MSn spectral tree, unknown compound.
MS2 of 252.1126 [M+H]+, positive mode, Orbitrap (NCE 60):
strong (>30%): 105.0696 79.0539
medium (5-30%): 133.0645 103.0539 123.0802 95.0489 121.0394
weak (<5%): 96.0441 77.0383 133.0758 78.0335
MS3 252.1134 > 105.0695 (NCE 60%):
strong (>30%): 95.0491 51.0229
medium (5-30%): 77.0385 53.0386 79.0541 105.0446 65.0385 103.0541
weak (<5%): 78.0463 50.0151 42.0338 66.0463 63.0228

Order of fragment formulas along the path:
C15H14N3O+ -(C7H5N3O)-> C8H9+
Determine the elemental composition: C15H13N3O. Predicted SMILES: n1ccccc1-c1noc(-c2cc(C)ccc2C)n1.
